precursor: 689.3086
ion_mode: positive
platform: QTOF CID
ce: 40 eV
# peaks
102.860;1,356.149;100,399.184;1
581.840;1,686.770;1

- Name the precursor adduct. [2M+Na]+
- State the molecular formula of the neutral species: C16H20FN5O2
